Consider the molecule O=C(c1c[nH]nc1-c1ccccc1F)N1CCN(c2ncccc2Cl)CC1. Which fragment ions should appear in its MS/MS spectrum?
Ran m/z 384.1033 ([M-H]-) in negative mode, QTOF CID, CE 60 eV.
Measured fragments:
	91.030:19
	127.007:24
	140.027:17
	161.052:23
	168.033:32
	183.056:32
	184.052:100
	210.067:37
